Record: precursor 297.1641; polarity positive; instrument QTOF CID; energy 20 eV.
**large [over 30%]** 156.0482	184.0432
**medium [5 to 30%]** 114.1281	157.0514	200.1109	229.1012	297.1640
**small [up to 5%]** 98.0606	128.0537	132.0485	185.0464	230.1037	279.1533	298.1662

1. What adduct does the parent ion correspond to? [M+H]+
2. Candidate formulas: C10H19F3N6O (-1.4 ppm), C13H18F2N6 (+2.4 ppm), C15H24N2O2S (+3.3 ppm), C17H22F2O2 (-6.6 ppm); 23 CHNOPSFCl formulas within 10 ppm
3. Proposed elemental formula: C15H24N2O2S
4. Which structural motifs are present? amide, lactam, thioether
5. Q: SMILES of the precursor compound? CCN(C(=O)C1CSC2(C)CCC(=O)N12)C1CCCC1
